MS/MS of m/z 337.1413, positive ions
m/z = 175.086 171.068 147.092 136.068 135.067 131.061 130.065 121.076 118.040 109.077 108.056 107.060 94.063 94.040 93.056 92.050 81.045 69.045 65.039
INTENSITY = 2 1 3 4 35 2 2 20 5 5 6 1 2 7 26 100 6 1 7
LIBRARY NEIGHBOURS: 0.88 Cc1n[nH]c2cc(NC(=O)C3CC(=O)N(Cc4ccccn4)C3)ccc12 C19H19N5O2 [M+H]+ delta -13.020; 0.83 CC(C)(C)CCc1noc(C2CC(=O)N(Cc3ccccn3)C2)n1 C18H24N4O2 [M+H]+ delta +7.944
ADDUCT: [M+H]+
NEUTRAL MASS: 336.1335
CANDIDATE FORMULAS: C17H16N6O2 (+1.6 ppm), C15H29O2PS2 (-1.9 ppm), C16H23F3O2S (-9.1 ppm); 67 CHNOPSFCl formulas within 10 ppm
FORMULA: C17H16N6O2
SMILES: O=C(Nc1ccnc2ccnn12)C1CC(=O)N(Cc2ccccn2)C1
INSTRUMENT: Bruker timsTOF Pro 2
COLLISION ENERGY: 60 eV
CCS: 181.9
